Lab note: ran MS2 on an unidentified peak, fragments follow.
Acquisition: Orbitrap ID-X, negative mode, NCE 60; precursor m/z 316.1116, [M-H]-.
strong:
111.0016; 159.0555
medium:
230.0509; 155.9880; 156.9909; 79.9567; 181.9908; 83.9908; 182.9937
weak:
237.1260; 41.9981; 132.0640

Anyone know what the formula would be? C16H19N3O2S
Output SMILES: N1(Cc2cnc(NC(=O)c3cccc(C)c3)s2)CCOCC1
Identity: 3-methyl-N-[5-(4-morpholinylmethyl)-1,3-thiazol-2-yl]benzamide
